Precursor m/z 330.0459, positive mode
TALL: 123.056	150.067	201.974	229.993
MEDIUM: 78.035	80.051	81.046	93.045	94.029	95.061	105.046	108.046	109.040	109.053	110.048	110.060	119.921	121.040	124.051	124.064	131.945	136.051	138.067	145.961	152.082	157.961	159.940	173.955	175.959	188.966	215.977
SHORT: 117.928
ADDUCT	[M+H]+
FORMULA	C12H16BrN3O3
PRECURSOR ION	C12H17BrN3O3+
FRAGMENTS	229.993 C7H9BrN3O+; 152.082 C7H10N3O+; 150.067 C7H8N3O+
SMILES	Cn1ncc(N2CCOC3(CCOC3)C2)c(Br)c1=O
INSTRUMENT	Bruker timsTOF Pro 2
COLLISION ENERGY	60 eV
CCS	159.8
